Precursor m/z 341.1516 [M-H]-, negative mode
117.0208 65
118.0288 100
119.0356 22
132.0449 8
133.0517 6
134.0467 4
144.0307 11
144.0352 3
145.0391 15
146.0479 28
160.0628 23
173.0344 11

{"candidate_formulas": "C10H24FN6O4P (+2.4 ppm), C17H19FN6O (-4.6 ppm), C14H28F2N2OS2 (-6.5 ppm), C14H31ClN2OS2 (+6.6 ppm), C19H23ClN4 (-6.6 ppm); 57 CHNOPSFCl formulas within 10 ppm", "formula": "C17H19FN6O", "smiles": "CN(CCc1ccc(F)cc1)C(=O)CN(C)c1ncnc2nc[nH]c12", "instrument": "Bruker timsTOF Pro 2", "collision_energy": "60 eV", "ccs": "176.0"}
